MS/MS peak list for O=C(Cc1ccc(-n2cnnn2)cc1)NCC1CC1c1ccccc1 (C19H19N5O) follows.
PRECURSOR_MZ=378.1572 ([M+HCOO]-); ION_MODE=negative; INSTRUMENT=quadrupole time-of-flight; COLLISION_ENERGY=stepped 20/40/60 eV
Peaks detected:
intense, above 30% of base peak: 332.152,304.145,159.068,157.041 | moderate, 5-30%: 277.135,131.062,130.056,129.047,104.051 | faint, below 5%: 333.149,173.059,144.057
